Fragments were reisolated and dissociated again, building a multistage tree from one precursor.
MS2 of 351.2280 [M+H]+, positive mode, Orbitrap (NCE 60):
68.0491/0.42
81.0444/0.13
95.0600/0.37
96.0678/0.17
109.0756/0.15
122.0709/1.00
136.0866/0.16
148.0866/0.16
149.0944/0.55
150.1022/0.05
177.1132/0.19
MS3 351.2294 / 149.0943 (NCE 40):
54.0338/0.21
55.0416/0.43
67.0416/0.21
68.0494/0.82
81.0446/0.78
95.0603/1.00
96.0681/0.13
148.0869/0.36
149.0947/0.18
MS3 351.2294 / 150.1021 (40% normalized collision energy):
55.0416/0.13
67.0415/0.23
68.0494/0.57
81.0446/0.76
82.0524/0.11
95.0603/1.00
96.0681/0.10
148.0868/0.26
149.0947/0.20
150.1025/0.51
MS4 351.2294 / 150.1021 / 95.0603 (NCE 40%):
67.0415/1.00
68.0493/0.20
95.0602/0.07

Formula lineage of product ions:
C20H27N6+, minus C12H16N3 gives C8H11N3+
C20H27N6+, minus C12H15N3 gives C8H12N3+, minus C3H5N gives C5H7N2+
- Suggest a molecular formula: C20H26N6
- Structure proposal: CC(C)(C)c1nc2ccccc2n1C1CN(Cc2nnc3n2CCC3)C1
